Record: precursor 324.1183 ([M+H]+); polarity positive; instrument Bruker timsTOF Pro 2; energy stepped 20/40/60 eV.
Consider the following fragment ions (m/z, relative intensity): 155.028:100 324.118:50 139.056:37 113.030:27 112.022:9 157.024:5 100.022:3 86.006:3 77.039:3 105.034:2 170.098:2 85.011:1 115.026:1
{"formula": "C15H18FN3O2S", "smiles": "COc1ccc(CN(C)C(=O)NCc2scnc2C)cc1F"}
